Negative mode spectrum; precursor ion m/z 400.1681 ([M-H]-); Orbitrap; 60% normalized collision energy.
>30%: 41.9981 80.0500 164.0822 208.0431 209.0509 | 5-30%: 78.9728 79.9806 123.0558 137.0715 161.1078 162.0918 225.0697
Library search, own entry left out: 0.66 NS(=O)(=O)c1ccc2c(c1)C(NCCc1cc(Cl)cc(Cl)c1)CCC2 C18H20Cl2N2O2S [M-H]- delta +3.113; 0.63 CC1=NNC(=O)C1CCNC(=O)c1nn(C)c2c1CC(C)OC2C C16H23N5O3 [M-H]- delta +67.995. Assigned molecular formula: C21H27N3O3S. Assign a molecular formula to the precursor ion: C21H26N3O3S-. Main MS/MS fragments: 225.0697 C10H13N2O2S-, 209.0509 C10H11NO2S-, 208.0431 C10H10NO2S-, 161.1078 C10H13N2-, 41.9981 CNO-. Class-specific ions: 41.9981 = cyanate. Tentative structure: CN(C)C(=O)c1cccc(CCNC2CCCc3ccc(S(N)(=O)=O)cc32)c1.
